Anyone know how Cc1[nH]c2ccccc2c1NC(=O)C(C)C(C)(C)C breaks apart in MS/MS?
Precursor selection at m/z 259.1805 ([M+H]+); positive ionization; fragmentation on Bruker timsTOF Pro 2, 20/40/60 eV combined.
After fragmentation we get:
strong (>30%): 147.092 130.066
medium (5-30%): 259.181 132.069 103.055 85.101
weak (<5%): 104.051 77.039
